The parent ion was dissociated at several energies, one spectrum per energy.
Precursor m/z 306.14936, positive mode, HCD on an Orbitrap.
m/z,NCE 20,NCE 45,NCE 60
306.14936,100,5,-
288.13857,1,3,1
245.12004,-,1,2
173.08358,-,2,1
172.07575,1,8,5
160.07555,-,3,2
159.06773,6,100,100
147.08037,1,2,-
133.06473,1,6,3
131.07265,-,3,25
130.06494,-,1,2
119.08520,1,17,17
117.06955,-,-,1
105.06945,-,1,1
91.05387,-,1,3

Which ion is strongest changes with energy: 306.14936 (C20H20NO2+) at the low end, 159.06773 (C10H9NO+) at the high end.
ADDUCT	[M+H]+
FRAGMENTS	159.06773 C10H9NO+, 131.07265 C9H9N+, 119.08520 C9H11+
FORMULA	C20H19NO2
SMILES	Cc1ccc2cccc(OCC(=O)c3ccc(C)c(C)c3)c2n1
